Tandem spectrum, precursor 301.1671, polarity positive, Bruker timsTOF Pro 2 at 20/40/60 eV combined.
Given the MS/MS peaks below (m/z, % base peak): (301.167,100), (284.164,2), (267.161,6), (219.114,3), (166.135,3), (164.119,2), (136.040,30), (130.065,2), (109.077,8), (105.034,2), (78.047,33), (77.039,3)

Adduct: [M+H]+
Formula: C16H20N4O2
Groups: tertiary amine, nitro, benzene ring, piperidine, pyrazole
Name: 4-(1-methyl-1H-pyrazol-5-yl)-1-[(2-nitrophenyl)methyl]piperidine
Smiles: Cn1nccc1C1CCN(Cc2ccccc2[N+](=O)[O-])CC1
